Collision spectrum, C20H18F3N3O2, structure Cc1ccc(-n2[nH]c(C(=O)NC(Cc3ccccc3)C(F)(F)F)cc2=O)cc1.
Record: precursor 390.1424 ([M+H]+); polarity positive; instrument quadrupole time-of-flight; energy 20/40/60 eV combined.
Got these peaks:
<masses>77.039 79.054 106.065 118.065 130.062 146.061 201.067 390.143</masses>
<heights>3 5 3 3 5 6 100 9</heights>
<ann>"C6H5+" "C6H7+" "" "C8H8N+" "" "" "C11H9N2O2+" "C20H19F3N3O2+"</ann>
Collision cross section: 192.8
